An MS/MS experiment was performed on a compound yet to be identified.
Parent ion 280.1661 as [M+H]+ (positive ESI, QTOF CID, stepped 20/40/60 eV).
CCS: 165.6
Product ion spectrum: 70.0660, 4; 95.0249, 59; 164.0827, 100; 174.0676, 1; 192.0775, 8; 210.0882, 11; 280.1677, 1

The [M+H]+ assignment implies a neutral mass of 280.1661 - 1.0073 = 279.1588 Da.
How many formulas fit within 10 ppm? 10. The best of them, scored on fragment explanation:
C14H21N3O3 +1.9 ppm, 100%
C12H26NO4P -4.0 ppm, 100%
C8H22N7O2P +5.6 ppm, 100%
Fragment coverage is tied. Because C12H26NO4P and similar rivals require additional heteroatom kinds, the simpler C14H21N3O3 is chosen (+1.9 ppm; RDBE 6).
Proposed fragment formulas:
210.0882 C9H12N3O3+, loss of C5H10
192.0775 C9H10N3O2+, loss of C5H12O
164.0827 C8H10N3O+, loss of C6H12O2
95.0249 C4H3N2O+, loss of C10H19NO2
70.0660 C4H8N+, loss of C10H14N2O3
Pieces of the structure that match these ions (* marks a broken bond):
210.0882 *n1nccc1C(=O)NC1(C(=O)O)CCC1
192.0775 *C(=O)C1(NC(=O)c2ccnn2*)CCC1
95.0249 *C(=O)c1ccnn1*
70.0660 *NC1(*)CCC1
Conclusion: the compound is CCC(CC)n1nccc1C(=O)NC1(C(=O)O)CCC1, formula C14H21N3O3.
